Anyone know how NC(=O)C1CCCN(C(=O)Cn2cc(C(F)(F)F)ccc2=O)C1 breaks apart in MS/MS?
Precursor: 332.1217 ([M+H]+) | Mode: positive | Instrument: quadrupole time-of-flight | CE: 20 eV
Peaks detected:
M/Z	int	annotation
112.0765	0.05	C6H10NO+
129.1034	1.00	C6H13N2O+
176.0340	0.02
204.0273	0.51	C8H5F3NO2+
CCS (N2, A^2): 165.4
